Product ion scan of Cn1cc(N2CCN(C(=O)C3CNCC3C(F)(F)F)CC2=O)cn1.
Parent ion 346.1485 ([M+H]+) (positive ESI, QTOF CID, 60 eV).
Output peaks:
> 30 %: 89.021 [C4H3F2+] / 98.041 / 109.027 [C4H4F3+] / 110.072 [C5H8N3+] / 137.021 [C5H4F3O+] / 138.053 [C5H7F3N+]
5–30 %: 91.036 [C4H5F2+] / 95.061 / 118.047 [C5H6F2N+] / 124.088 / 136.038 [C5H5F3N+] / 166.048 [C6H7F3NO+]
Collision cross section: 183.6
